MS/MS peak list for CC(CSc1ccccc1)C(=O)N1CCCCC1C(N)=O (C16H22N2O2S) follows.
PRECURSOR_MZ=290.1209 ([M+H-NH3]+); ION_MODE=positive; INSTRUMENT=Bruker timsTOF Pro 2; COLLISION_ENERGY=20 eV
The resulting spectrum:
major (above 30% of base peak) at m/z 84.0808 [C5H10N+]	151.0581 [C9H11S+].
moderate (5-30%) at m/z 179.0532 [C10H11OS+]	262.1268 [C15H20NOS+]	290.1215 [C16H20NO2S+].
minor (below 5%) at m/z 123.0265 [C7H7S+]	149.0422 [C9H9S+].
